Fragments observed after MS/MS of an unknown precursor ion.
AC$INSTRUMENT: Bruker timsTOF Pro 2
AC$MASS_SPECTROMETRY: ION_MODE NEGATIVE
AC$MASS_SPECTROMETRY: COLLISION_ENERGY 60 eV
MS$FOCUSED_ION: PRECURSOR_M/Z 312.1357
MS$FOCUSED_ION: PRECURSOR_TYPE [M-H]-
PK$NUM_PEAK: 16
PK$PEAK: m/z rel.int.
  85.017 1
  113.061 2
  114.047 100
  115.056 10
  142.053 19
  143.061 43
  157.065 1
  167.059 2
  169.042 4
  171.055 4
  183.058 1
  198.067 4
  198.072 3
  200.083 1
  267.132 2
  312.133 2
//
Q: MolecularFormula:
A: C17H19N3O3
Q: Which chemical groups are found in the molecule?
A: amide; benzene ring; morpholine; pyrazole
Q: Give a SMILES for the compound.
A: O=C(c1c[nH]nc1-c1ccccc1)N1CCOC2(CCOC2)C1
